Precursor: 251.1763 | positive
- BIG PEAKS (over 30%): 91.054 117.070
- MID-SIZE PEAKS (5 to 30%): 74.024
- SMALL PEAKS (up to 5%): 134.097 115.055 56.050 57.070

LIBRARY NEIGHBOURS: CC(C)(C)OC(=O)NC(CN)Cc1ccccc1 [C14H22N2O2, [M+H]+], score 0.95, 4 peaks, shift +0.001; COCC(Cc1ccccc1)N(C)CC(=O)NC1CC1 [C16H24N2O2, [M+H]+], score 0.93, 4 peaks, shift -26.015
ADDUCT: [M+H]+
FORMULA: C14H22N2O2
DIAGNOSTIC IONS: 91.054 = benzyl/tropylium
SMILES: CC(C)(C)OC(=O)NCC(N)Cc1ccccc1
INSTRUMENT: Orbitrap ID-X
COLLISION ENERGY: NCE 60
